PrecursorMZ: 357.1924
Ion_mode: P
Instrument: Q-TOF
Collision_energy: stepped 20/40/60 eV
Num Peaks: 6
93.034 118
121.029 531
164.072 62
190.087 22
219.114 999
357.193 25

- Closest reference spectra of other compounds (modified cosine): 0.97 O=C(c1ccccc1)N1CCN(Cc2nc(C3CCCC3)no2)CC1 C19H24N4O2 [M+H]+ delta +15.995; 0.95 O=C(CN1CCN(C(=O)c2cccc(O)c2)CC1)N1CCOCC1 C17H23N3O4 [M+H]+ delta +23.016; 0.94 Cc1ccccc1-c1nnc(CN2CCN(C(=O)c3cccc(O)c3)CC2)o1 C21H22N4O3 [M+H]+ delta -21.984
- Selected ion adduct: [M+H]+
- Formula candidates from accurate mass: C19H24N4O3 (+0.8 ppm), C17H29N2O4P (-3.8 ppm), C18H29ClN2O3 (-4.3 ppm); 51 CHNOPSFCl formulas within 10 ppm
- Best-fit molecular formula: C19H24N4O3
- Main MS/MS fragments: 219.114 C12H15N2O2+; 164.072 C9H10NO2+; 121.029 C7H5O2+; 93.034 C6H5O+
- Which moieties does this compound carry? amide, phenol, tertiary amine, benzene ring, piperazine
- Structure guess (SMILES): C1CCCC1c1noc(CN2CCN(C(=O)c3cccc(O)c3)CC2)n1
